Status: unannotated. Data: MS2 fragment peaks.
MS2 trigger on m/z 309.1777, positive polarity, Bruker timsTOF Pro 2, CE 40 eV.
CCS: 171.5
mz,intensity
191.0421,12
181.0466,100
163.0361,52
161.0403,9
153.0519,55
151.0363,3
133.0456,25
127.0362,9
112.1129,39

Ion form [M+H]+; neutral M computed as 309.1777 - 1.0073 = 308.1704.
Q: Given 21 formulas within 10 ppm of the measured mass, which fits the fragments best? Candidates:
C17H22F2N2O +1.3 ppm, 96%
C11H24N4O6 +2.7 ppm, 85%
C20H21FN2 +5.0 ppm, 57%
Alternative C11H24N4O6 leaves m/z 161.0403 unexplained; C17H22F2N2O annotates it as C10H6FO+.
best_formula=C17H22F2N2O ppm_error=+1.3 rdbe=7
MS2 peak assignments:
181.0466 C10H7F2O+, loss of C7H16N2
163.0361 C10H5F2+, loss of C7H18N2O
161.0403 C10H6FO+, loss of C7H17FN2
153.0519 C9H7F2+, loss of C8H16N2O
151.0363 C9H5F2+, loss of C8H18N2O
127.0362 C7H5F2+, loss of C10H18N2O
112.1129 C7H14N+, loss of C10H9F2NO
Substructure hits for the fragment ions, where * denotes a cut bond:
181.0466 *C(=O)C1CC1c1cccc(F)c1F
153.0519 *C1CC1c1cccc(F)c1F
151.0363 *C1CC1c1cccc(F)c1F
127.0362 *C(*)c1cccc(F)c1F
So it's CC(N)C1CCCN(C(=O)C2CC2c2cccc(F)c2F)C1, which fits C17H22F2N2O.
